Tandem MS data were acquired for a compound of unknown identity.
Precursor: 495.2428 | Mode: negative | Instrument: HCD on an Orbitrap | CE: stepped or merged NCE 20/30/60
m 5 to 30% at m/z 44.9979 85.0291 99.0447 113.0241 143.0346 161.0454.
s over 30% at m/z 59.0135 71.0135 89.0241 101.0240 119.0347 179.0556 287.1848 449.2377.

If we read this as [M+HCOO]-, the neutral should be 495.2428 - 44.9982 = 450.2446 Da.
Searched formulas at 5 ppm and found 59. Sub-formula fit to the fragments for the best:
C20H33F3N4O4 -1.8 ppm, 100%
C21H37F2N2O4P -2.9 ppm, 100%
C13H33F3N10O2S -3.3 ppm, 100%
C21H38O10 -4.2 ppm, 100%
Fragment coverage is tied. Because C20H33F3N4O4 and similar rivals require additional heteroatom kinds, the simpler C21H38O10 is chosen (-4.2 ppm; RDBE 3).
Observed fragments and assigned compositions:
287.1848 C15H27O5-, loss of C7H12O7
179.0556 C6H11O6-, loss of C16H28O6
89.0241 C3H5O3-, loss of C19H34O9
71.0135 C3H3O2-, loss of C19H36O10
59.0135 C2H3O2-, loss of C20H36O10; acetate or sugar cross-ring ion
These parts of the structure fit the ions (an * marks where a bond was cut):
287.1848 *OC1C(C(C)(C)O)CCC2(CO)C(O)CCC(C)(O)C12
179.0556 *OC1OC(CO)C(O)C(O)C1O
71.0135 *C(O)C(*)CO
NP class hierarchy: Terpenoids > Sesquiterpenoids
Natural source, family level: Rutaceae
Everything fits Dictamnoside D, C21H38O10, SMILES CC(C)(O)C1CCC2(CO)C(O)CCC(C)(O)C2C1OC1OC(CO)C(O)C(O)C1O.
